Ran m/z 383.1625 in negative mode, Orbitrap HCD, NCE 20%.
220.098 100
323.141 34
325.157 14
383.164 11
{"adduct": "[M-H]-", "neutral_mass": "384.1685", "candidate_formulas": "C18H31ClF2O2S (-0.9 ppm), C16H25ClF4N4 (-1.6 ppm), C21H24N2O5 (+3.3 ppm), C13H25F5N2O5 (+3.7 ppm); 47 CHNOPSFCl formulas within 5 ppm", "formula": "C21H24N2O5", "fragments": "325.157 C19H21N2O3-, 323.141 C19H19N2O3-, 220.098 C12H14NO3-", "rdbe": "11", "smiles": "COc1ccc(NC(=O)COc2ccc(C(=O)N3CCCC3)cc2OC)cc1"}
